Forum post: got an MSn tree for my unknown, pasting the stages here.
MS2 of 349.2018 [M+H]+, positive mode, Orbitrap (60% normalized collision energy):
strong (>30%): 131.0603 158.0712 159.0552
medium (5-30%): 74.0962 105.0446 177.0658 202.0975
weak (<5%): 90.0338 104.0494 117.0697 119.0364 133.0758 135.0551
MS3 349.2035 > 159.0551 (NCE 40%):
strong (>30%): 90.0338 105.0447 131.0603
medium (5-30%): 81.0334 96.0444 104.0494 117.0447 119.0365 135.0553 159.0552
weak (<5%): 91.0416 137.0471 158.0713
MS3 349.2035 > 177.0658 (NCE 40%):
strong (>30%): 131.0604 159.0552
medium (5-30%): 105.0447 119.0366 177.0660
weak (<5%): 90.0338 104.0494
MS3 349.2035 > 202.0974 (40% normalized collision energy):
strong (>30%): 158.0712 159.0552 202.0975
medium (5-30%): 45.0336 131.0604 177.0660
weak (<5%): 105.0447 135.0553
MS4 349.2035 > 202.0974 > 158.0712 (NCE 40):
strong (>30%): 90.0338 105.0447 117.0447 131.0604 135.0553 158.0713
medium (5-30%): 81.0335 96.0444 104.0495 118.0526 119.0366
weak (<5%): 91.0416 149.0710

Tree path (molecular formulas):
C21H25N4O+ -(C12H18N2)-> C9H7N2O+
C21H25N4O+ -(C10H13N)-> C11H12N3O+ -(C2H4O)-> C9H8N3+
Question: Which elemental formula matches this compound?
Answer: C21H24N4O
Question: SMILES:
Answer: CCc1ccc(C2CNCCN2C(=O)c2nc(C)n3ccccc23)cc1
